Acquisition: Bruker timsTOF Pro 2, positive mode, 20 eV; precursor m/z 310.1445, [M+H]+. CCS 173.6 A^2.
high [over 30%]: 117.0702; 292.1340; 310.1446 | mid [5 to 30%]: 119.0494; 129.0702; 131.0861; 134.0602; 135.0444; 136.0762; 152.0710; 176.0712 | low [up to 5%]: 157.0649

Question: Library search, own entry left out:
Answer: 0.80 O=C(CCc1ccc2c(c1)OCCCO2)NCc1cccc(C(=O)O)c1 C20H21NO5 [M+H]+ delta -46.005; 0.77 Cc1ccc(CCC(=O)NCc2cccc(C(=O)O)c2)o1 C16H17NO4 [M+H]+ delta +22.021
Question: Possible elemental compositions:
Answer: C19H19NO3 (+2.4 ppm), C14H25F2NS2 (-7.8 ppm), C9H20ClF4N5 (+9.3 ppm); 30 CHNOPSFCl formulas within 10 ppm
Question: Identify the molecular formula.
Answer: C19H19NO3
Question: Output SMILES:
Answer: O=C(CC1CCc2ccccc21)NCc1cccc(C(=O)O)c1
